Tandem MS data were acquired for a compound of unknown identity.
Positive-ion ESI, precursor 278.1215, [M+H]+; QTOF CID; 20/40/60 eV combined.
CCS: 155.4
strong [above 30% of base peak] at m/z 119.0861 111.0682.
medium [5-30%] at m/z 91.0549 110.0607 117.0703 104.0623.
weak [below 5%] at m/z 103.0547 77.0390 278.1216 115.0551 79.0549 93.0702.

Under [M+H]+, neutral M equals 278.1215 - 1.0073 = 277.1142 Da.
Note: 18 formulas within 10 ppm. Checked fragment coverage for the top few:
C13H13F2N5 +1.2 ppm, 100%
C15H19NO2S +2.1 ppm, 100%
C10H14F3N5O -3.0 ppm, 100%
C8H16FN7OS +7.6 ppm, 100%
In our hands C15H19NO2S and C13H13F2N5 covered the product ions equally; we went with C15H19NO2S (+2.1 ppm, RDBE 7).
Breaking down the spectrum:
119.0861 C9H11+, loss of C6H9NO2S
117.0703 C9H9+, loss of C6H11NO2S
111.0682 C6H9NO+, loss of C9H11OS
110.0607 C6H8NO+, loss of C9H12OS
104.0623 C8H8+, loss of C7H12NO2S
103.0547 C8H7+, loss of C7H13NO2S
91.0549 C7H7+, loss of C8H13NO2S; benzyl/tropylium
77.0390 C6H5+, loss of C9H15NO2S; phenyl
Structural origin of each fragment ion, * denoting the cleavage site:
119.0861 *Cc1cc(C)ccc1C
117.0703 *Cc1cc(C)ccc1C
111.0682 *Cc1nc(C)c(C)o1
110.0607 *Cc1nc(C)c(C)o1
Candidate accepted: Cc1ccc(C)c(CS(=O)Cc2nc(C)c(C)o2)c1, C15H19NO2S.
